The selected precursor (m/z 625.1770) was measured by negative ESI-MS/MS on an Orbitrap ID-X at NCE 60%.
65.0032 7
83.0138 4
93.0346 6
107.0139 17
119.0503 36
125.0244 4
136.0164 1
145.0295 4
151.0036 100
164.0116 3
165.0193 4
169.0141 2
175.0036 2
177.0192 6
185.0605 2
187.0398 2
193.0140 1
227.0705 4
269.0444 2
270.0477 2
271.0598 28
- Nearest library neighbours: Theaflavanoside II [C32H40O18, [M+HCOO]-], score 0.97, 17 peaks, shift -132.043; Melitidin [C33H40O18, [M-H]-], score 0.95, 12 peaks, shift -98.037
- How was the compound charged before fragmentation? [M+HCOO]-
- Candidate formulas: C17H29F5N10O3S2 (+0.4 ppm), C27H32O14 (-0.7 ppm), C24H32N6O7S2 (+2.4 ppm); 378 CHNOPSFCl formulas within 5 ppm
- Formula: C27H32O14
- What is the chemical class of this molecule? Flavonoids / Flavonoid glycosides
- Origin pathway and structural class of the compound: Shikimates and Phenylpropanoids > Flavonoids > Flavanones
- Structure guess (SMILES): CC1OC(OCC2OC(Oc3cc(O)c4c(c3)OC(c3ccc(O)cc3)CC4=O)C(O)C(O)C2O)C(O)C(O)C1O
- Molecule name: Naringenin-7-O-rutinoside
- Commonly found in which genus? Citrus
